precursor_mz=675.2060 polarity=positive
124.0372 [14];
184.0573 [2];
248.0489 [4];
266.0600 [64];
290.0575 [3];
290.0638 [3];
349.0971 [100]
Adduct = [2M+Na]+
Formula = C15H16F2N2O4
Precursor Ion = C30H32F4N4NaO8+
Rdbe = 8
Smiles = CC(=O)NC(CC(=O)NC1(C(=O)O)CC1)c1c(F)cccc1F
Instrument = Bruker timsTOF Pro 2
Collision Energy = 60 eV
Ccs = 248.8
